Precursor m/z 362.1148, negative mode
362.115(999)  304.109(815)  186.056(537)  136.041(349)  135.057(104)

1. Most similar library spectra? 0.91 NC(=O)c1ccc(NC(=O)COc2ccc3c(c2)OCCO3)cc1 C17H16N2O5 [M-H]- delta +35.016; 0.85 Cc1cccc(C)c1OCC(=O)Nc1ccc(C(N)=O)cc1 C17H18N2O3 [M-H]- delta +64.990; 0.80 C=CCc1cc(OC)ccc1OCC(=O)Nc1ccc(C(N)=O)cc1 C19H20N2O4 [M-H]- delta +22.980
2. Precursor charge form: [M-H]-
3. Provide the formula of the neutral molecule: C20H17N3O4
4. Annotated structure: O=C(COc1cccc(Oc2ccccn2)c1)Nc1ccc(C(N)=O)cc1
5. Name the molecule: 4-{2-[3-(pyridin-2-yloxy)phenoxy]acetamido}benzamide
6. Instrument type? Bruker timsTOF Pro 2
7. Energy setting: 20 eV
8. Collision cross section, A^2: 183.9
